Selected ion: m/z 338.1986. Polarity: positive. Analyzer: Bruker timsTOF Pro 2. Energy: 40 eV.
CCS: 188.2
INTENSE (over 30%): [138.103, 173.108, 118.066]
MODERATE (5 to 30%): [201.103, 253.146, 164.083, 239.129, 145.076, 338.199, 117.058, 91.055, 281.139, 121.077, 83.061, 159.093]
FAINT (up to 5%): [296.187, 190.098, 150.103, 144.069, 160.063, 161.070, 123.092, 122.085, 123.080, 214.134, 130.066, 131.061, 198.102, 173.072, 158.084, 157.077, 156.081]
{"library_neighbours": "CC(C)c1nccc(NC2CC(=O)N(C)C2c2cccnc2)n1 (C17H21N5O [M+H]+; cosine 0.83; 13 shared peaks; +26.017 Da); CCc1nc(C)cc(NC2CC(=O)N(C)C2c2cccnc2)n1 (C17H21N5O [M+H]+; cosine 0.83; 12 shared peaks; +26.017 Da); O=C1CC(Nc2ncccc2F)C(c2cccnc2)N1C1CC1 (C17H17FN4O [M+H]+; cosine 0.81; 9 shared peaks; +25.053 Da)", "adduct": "[M+H]+", "candidate_formulas": "C18H28ClN3O (-2.3 ppm), C19H23N5O (+3.2 ppm), C11H24F5N5O (+3.6 ppm), C13H25F2N5O3 (-3.6 ppm); 21 CHNOPSFCl formulas within 10 ppm", "formula": "C19H23N5O", "fragments": "173.108 C11H13N2+, 138.103 C7H12N3+, 118.066 C8H8N+", "smiles": "CCc1nc(C)cc(NC2CC(=O)N(C3CC3)C2c2cccnc2)n1"}
